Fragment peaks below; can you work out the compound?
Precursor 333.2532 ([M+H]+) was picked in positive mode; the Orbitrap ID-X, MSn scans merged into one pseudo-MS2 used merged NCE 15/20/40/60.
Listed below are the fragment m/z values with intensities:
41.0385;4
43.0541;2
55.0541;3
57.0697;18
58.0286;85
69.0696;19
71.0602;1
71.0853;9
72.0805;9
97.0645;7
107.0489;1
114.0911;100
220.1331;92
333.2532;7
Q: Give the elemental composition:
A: C20H32N2O2
Q: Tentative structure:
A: CC(C)(C)NC(=O)COc1ccc(CNC2CCCCCC2)cc1
Q: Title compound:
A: N-tert-butyl-2-{4-[(cycloheptylamino)methyl]phenoxy}acetamide
